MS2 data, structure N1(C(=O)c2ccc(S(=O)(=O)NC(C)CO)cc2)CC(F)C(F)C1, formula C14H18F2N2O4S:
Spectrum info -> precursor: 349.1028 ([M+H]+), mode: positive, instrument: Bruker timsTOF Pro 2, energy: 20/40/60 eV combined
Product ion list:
BIG PEAKS [30-100%]: 103.0184 182.0783 210.0731 274.0350 291.0614 349.1034. MID-SIZE PEAKS [5-30%]: 75.0235 104.0258 162.0715 184.0067 292.0456 331.0930.
